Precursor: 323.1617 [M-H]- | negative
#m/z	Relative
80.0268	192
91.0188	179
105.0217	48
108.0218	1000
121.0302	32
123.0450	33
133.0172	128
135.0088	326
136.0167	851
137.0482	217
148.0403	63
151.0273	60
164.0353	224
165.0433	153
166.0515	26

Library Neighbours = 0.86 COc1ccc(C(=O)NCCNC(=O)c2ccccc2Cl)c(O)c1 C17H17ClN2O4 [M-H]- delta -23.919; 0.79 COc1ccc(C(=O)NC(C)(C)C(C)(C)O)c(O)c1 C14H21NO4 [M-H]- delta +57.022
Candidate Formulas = C16H24N2O5 (+1.4 ppm), C13H25FN2O6 (-2.1 ppm), C13H28N2O5S (-9.0 ppm); 33 CHNOPSFCl formulas within 10 ppm
Formula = C16H24N2O5
Precursor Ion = C16H23N2O5-
Smiles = COc1ccc(C(=O)NCC(C)(O)CN2CCOCC2)c(O)c1
Instrument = Bruker timsTOF Pro 2
Collision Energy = 60 eV
Ccs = 179.7
